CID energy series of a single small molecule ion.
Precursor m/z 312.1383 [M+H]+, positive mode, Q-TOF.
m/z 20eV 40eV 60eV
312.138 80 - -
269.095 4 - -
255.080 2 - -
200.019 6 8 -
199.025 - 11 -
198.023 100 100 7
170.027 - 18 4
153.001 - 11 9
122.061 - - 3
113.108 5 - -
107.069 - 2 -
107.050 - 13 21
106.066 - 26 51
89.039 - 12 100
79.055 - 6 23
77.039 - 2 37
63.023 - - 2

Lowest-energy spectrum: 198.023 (C8H8NO3S+) on top. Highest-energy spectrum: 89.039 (C7H5+) on top.
{"formula": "C14H21N3O3S", "smiles": "Cc1ccc(S(N)(=O)=O)cc1C(=O)N1CCN(C)CC1C"}
